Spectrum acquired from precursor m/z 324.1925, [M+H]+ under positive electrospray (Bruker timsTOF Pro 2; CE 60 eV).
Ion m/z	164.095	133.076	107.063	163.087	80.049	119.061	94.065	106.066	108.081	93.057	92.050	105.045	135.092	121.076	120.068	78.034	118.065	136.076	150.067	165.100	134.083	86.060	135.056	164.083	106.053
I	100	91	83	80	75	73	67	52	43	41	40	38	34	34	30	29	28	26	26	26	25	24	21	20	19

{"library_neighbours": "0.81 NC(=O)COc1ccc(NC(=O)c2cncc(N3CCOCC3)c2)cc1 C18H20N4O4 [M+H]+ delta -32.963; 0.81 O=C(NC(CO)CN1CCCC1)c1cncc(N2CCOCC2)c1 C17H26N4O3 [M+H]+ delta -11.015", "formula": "C16H25N3O4", "fragments": "164.095 C9H12N2O+; 133.076 C8H9N2+; 107.063 C6H7N2+", "groups": "amide; methoxy; pyridine; morpholine", "smiles": "COCCC(COC)NC(=O)c1cncc(N2CCOCC2)c1"}
